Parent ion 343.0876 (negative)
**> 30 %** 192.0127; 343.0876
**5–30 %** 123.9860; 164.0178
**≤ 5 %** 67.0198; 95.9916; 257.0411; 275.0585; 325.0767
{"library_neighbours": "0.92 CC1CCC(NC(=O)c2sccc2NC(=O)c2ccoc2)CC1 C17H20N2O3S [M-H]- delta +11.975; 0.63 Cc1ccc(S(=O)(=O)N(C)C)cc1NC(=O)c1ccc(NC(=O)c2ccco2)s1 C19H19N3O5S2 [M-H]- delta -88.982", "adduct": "[M-H]-", "formula": "C16H16N4O3S", "fragments": "325.0767 C16H13N4O2S-, 192.0127 C9H6NO2S-, 164.0178 C8H6NOS-, 123.9860 C5H2NOS-", "smiles": "O=C(Nc1ccsc1C(=O)NCCCn1ccnc1)c1ccoc1", "instrument": "Bruker timsTOF Pro 2", "collision_energy": "stepped 20/40/60 eV", "ccs": "180.3"}
